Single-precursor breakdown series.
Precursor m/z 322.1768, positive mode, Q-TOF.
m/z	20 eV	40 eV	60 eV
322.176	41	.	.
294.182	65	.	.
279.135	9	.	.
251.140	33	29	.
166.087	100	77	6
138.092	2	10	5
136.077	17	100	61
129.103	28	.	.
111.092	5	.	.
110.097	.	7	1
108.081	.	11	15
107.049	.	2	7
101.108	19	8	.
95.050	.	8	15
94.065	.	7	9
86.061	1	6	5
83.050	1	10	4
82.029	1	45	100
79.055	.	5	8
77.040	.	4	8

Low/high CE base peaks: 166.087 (C9H12NO2+) / 82.029 (C4H4NO+).
1. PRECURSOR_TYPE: [M+H]+
2. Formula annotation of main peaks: 294.182 C15H24N3O3+, 251.140 C13H19N2O3+, 166.087 C9H12NO2+, 136.077 C8H10NO+, 129.103 C6H13N2O+, 108.081 C7H10N+, 101.108 C5H13N2+, 95.050 C6H7O+
3. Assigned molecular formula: C16H23N3O4
4. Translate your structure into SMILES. Cc1cc(C2(C(=O)N3CCCNC(=O)C3C)CCOCC2)on1
